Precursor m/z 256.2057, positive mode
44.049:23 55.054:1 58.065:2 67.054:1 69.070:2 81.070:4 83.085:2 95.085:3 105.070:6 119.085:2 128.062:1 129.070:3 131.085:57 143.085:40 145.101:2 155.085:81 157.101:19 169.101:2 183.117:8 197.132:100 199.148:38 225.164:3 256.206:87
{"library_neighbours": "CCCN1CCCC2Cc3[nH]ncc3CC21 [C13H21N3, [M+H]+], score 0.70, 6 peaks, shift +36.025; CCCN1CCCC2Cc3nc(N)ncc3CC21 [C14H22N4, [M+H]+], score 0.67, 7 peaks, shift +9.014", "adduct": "[M+H]+", "formula": "C18H25N", "precursor_ion": "C18H26N+", "smiles": "Cc1ccc2c(c1)C13CCCCC1C(C2)N(C)CC3", "name": "N,3-Dimethylmorphinan", "instrument": "Orbitrap ID-X", "collision_energy": "45% (normalized)"}
